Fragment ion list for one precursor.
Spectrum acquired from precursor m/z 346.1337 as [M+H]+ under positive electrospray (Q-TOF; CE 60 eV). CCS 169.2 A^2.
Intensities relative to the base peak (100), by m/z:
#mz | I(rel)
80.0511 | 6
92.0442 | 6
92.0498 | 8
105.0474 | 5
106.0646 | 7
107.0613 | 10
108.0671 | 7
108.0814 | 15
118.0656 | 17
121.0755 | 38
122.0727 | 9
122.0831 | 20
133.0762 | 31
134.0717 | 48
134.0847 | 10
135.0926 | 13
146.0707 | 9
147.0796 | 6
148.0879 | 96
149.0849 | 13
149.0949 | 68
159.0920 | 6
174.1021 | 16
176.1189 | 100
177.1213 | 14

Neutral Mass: 345.1259
Precursor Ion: C16H20N5O2S+
Fragments: 176.1189 C10H14N3+; 148.0879 C8H10N3+; 134.0717 C7H8N3+
Formula: C16H19N5O2S
Rdbe: 10
Groups: amide; tertiary amine; thiophene; pyrimidine
Smiles: O=C(Nc1sccc1C(N)=O)C(C)N1CCc2cnc(C)nc2C1
